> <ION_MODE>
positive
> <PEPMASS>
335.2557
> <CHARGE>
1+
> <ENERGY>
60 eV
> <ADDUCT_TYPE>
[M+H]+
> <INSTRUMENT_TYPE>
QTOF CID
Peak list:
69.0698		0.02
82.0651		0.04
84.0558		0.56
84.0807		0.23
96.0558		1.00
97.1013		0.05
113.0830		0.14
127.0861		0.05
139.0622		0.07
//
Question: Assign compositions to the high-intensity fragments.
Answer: 139.0622 C5H7N4O+; 127.0861 C6H11N2O+; 113.0830 C4H9N4+; 97.1013 C7H13+; 96.0558 C4H6N3+; 84.0807 C5H10N+; 84.0558 C3H6N3+; 82.0651 C5H8N+
Question: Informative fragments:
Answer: 84.0807 = tetrahydropyridinium (piperidine type)
Question: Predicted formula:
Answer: C17H30N6O
Question: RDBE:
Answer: 6
Question: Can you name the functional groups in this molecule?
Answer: tertiary amine; urea; piperidine
Question: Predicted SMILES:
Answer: N(C(=O)NCc1ncnn1C)C1CCN(C2CCC(C)CC2)CC1
Question: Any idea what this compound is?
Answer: 3-[(1-methyl-1H-1,2,4-triazol-5-yl)methyl]-1-[1-(4-methylcyclohexyl)piperidin-4-yl]urea
